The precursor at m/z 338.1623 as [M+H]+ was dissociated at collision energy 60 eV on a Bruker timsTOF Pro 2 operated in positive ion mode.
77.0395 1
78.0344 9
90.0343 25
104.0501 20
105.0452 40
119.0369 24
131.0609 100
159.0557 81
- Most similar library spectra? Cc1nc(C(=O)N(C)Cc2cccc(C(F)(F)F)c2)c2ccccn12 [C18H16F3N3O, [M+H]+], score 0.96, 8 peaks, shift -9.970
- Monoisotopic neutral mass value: 337.1539
- What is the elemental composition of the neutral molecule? C18H19N5O2
- Which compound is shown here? 5-cyclopropyl-3-(1-{3-methylimidazo[1,5-a]pyridine-1-carbonyl}pyrrolidin-2-yl)-1,2,4-oxadiazole
- SMILES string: Cc1nc(C(=O)N2CCCC2c2noc(C3CC3)n2)c2ccccn12
